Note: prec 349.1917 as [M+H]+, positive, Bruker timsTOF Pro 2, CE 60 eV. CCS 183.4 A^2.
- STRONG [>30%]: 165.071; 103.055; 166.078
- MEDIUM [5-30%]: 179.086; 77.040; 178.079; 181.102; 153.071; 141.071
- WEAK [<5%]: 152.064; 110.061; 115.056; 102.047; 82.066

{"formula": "C22H24N2O2", "smiles": "C(CC(=O)NC(C)(c1ccccc1)c1ccccc1)c1c(C)noc1C"}
